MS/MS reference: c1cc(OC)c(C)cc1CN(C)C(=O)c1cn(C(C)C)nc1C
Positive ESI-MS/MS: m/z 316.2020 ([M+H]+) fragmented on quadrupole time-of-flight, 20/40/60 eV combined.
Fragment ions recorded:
{"mz": [91.0547,109.0401,119.0495,120.0572,135.0810,151.0869,274.1555,316.2027],
 "relInt": [113,67,23,39,999,60,29,142]}
Ion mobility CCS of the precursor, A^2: 181.6
